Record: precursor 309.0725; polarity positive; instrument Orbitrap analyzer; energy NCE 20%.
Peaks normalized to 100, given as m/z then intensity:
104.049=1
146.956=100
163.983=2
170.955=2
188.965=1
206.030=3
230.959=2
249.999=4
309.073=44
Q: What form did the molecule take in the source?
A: [M+H]+
Q: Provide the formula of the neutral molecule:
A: C14H16N2O2S2
Q: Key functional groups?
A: sulfonamide; benzene ring; thiophene
Q: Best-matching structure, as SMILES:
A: CCCN=C(NS(=O)(=O)c1cccs1)c1ccccc1
